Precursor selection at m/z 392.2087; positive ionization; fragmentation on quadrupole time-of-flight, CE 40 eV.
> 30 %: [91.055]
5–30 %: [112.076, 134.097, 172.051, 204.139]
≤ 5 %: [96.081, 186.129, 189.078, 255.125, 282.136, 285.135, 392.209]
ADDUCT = [M+H]+
FORMULA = C22H25N5O2
GROUPS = amide, alcohol, tertiary amine, benzene ring, piperidine
SMILES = O=C(NC1CCN(Cc2ccccc2)CC1CO)c1cccc(-n2cncn2)c1
